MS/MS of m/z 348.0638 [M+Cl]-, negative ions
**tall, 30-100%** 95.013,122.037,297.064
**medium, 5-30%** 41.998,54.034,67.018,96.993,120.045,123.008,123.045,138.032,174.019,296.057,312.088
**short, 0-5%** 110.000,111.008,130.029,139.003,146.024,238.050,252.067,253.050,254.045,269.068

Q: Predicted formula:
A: C17H15NO5
Q: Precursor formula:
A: C17H15ClNO5-
Q: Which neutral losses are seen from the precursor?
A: ClH (hydrogen chloride) to 312.088
Q: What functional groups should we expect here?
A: lactone; amide; methoxy; benzene ring
Q: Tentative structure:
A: C(=O)(Nc1ccc2c(c1)COC2=O)c1cc(OC)cc(OC)c1
Q: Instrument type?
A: Orbitrap ID-X
Q: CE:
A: 60% (normalized)
